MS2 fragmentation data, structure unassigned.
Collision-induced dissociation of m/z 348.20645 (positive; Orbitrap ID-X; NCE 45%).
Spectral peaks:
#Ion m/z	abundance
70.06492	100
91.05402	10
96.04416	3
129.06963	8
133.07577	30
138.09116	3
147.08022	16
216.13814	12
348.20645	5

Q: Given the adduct [M+H]+, what is the neutral mass? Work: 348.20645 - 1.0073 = 347.1992 Da.
Entry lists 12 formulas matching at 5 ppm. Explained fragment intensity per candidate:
C12H23F2N9O -0.5 ppm, 96%
C22H25N3O -1.7 ppm, 100%
C15H22FN9 +2.7 ppm, 82%
C19H26FN3O2 -5.0 ppm, 100%
Equal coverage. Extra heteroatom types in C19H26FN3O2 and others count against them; C22H25N3O stands (-1.7 ppm, RDBE 12).
Which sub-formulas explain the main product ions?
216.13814 C14H18NO+, loss of C8H8N2
147.08022 C10H11O+, loss of C12H15N3
133.07577 C8H9N2+, loss of C14H17NO
91.05402 C7H7+, loss of C15H19N3O; benzyl/tropylium
70.06492 C4H8N+, loss of C18H18N2O; pyrrolinium (proline/pyrrolidine immonium)
Parts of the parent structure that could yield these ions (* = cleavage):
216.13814 *C1CCN(C(=O)CCCc2ccccc2)C1
147.08022 *C(=O)CCCc1ccccc1
133.07577 *n1c(C)nc2ccccc21
91.05402 *Cc1ccccc1
Confirmed: n1c(C)n(C2CCN(C(=O)CCCc3ccccc3)C2)c2ccccc12 (C22H25N3O).
